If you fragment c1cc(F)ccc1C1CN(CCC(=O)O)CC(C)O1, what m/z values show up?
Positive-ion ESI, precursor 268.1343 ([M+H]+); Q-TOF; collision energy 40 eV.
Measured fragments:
strong (>30%): 109.0456 [C7H6F+] 123.0613 [C8H8F+] 148.0564 [C9H7FN+] 150.0722 [C9H9FN+]
medium (5-30%): 103.0551 133.0461 [C9H6F+] 146.0533 [C10H7F+] 162.0720 [C10H9FN+] 178.1035 [C11H13FN+] 190.1032 [C12H13FN+] 208.1137 [C12H15FNO+]
